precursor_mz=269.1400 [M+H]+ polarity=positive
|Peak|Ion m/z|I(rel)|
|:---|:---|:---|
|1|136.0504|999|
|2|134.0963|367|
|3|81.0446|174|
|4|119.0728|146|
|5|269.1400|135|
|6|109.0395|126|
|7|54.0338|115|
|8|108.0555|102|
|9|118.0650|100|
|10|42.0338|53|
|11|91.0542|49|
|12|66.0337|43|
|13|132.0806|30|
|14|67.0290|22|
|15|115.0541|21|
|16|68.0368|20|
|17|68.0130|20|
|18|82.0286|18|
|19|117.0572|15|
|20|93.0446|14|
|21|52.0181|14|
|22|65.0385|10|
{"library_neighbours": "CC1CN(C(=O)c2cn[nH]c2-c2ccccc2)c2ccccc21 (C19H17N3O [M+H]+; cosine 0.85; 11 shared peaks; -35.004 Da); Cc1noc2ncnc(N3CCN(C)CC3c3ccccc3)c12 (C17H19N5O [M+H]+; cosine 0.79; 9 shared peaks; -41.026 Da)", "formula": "C15H16N4O", "precursor_ion": "C15H17N4O+", "fragments": "136.0504 C6H6N3O+, 134.0963 C9H12N+, 119.0728 C8H9N+, 118.0650 C8H8N+, 108.0555 C5H6N3+, 81.0446 C4H5N2+, 54.0338 C3H4N+, 42.0338 C2H4N+", "diagnostic_ions": "91.0542 = benzyl/tropylium", "groups": "urea, benzene ring, pyrimidine", "smiles": "Cc1ccc2c(c1)CCN2C(=O)Nc1cnc(C)nc1", "instrument": "Orbitrap ID-X, MSn scans merged into one pseudo-MS2", "collision_energy": "NCE 20/30/40/60 merged"}
